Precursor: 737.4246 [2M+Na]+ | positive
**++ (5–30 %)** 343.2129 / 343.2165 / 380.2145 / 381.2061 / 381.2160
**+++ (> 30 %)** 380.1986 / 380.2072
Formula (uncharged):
C19H27N5O2
rdbe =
9
What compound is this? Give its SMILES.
C1CC(C#N)(C(=O)N2CC(c3nc(C(C)C)n[nH]3)C(C3CC3)C2)CCO1
Instrument:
Bruker timsTOF Pro 2
Which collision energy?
40 eV
Collision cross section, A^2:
276.8
